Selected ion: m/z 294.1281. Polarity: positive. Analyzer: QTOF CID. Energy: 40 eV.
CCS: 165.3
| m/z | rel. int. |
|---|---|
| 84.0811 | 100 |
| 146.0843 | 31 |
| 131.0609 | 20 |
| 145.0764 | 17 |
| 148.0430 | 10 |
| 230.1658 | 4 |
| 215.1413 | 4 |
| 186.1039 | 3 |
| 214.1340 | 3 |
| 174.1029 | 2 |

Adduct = [M+H]+
Diagnostic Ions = 84.0811 = tetrahydropyridinium (piperidine type)
Formula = C14H19N3O2S
Rdbe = 7
Smiles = Cc1cc2ncn(S(=O)(=O)N3CCCCC3)c2cc1C
